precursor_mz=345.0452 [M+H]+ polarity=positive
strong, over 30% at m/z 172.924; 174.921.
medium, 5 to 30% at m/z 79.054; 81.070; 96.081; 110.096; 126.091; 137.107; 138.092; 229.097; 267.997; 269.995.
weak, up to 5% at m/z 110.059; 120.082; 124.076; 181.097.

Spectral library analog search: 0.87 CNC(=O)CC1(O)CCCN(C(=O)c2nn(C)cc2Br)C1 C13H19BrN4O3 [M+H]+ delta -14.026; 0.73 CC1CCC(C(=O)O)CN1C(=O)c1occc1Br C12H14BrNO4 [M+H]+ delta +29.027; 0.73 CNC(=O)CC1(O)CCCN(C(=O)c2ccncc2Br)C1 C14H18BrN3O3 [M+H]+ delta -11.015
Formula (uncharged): C13H17BrN2O4
Major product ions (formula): 267.997 C11H11BrNO2+; 172.924 C5H2BrO2+; 138.092 C8H12NO+; 137.107 C8H13N2+; 110.096 C7H12N+; 96.081 C6H10N+; 81.070 C6H9+; 79.054 C6H7+
Q: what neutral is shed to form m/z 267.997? C2H7NO2
Proposed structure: Brc1ccoc1C(=O)N1CCCC(O)(CC(=O)NC)C1
What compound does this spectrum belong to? 2-[1-(3-bromofuran-2-carbonyl)-3-hydroxypiperidin-3-yl]-N-methylacetamide
Instrument: Bruker timsTOF Pro 2
Which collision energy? 40 eV
Collision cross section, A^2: 163.8
